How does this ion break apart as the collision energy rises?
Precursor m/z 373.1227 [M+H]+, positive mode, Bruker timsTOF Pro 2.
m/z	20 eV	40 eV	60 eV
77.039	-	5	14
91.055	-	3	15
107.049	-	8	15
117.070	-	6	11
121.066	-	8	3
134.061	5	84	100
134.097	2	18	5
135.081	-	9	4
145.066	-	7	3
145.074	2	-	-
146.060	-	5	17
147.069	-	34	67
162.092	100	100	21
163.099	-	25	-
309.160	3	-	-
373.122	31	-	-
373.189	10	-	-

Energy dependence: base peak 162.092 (C10H12NO+) at low CE -> 134.061 (C8H8NO+) at high CE.
{"fragments": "162.092 C10H12NO+; 147.069 C9H9NO+; 146.060 C9H8NO+; 134.097 C9H12N+; 134.061 C8H8NO+; 117.070 C9H9+; 107.049 C7H7O+; 91.055 C7H7+", "formula": "C19H20N2O4S", "smiles": "Cc1ccc2c(c1)N(S(=O)(=O)c1ccc3c(c1)C(=O)NCC3)CC(C)O2", "name": "7-[(2,6-dimethyl-3,4-dihydro-2H-1,4-benzoxazin-4-yl)sulfonyl]-1,2,3,4-tetrahydroisoquinolin-1-one"}
